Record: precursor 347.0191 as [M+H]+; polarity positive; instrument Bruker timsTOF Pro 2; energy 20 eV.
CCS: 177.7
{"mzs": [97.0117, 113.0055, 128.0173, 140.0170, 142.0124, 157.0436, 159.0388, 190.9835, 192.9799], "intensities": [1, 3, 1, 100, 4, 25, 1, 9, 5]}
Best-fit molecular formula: C14H13Cl2FN2OS. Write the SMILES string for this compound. CC(NCc1cc(C(N)=O)cs1)c1cc(F)c(Cl)cc1Cl.
